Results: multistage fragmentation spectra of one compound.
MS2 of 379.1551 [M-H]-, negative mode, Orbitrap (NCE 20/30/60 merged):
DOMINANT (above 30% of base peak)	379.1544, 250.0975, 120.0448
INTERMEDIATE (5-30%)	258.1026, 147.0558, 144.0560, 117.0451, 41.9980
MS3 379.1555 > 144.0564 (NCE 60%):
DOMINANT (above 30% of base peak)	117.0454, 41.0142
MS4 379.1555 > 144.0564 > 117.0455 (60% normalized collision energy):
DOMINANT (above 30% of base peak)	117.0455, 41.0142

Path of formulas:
C24H19N4O- -(C16H13NO)-> C8H6N3- -(CHN)-> C7H5N2-
Which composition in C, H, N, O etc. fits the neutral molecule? C24H20N4O
Structure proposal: O=C(NC(Cc1c[nH]c2ccccc12)c1nc2ccccc2[nH]1)c1ccccc1
